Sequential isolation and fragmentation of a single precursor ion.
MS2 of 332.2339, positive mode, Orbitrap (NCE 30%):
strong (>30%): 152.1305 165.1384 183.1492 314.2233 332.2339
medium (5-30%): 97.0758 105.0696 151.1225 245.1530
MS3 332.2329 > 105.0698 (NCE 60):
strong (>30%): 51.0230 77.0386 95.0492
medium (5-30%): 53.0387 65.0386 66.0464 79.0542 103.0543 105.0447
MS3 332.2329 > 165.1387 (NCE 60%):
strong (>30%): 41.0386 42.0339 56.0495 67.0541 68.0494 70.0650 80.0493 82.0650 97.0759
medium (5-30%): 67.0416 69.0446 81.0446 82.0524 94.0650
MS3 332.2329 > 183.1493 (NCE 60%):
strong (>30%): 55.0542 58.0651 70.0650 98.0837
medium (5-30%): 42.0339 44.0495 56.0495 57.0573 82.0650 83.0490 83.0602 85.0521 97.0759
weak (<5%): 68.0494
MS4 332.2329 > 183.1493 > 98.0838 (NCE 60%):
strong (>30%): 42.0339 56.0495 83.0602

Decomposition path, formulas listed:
C19H30N3O2+ -(C11H21N3O2)-> C8H9+
C19H30N3O2+ -(C9H13NO2)-> C10H17N2+
C19H30N3O2+ -(C9H11NO)-> C10H19N2O+ -(C5H9O)-> C5H10N2+
adduct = [M+H]+
formula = C19H29N3O2
smiles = Cc1ccc(CNC(=O)CN2CCN(CC(O)C3CC3)CC2)cc1
